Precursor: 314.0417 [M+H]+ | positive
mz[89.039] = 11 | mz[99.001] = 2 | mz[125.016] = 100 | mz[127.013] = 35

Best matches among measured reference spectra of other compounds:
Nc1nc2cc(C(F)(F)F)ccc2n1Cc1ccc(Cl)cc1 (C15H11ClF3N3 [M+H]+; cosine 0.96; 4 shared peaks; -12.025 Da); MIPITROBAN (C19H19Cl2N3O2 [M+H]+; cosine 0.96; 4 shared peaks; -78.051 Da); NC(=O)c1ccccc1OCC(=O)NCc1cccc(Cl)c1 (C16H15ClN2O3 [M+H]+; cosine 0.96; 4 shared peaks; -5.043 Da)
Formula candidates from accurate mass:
C14H13ClFNO2S (+1.5 ppm), C17H6F3NO2 (-2.0 ppm), C20H8FNS (-5.5 ppm); 74 CHNOPSFCl formulas within 10 ppm
Based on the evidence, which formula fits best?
C14H13ClFNO2S
Proposed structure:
CN(Cc1ccccc1Cl)S(=O)(=O)c1cccc(F)c1
MS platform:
Bruker timsTOF Pro 2
Which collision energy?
stepped 20/40/60 eV
Collision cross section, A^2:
158.6
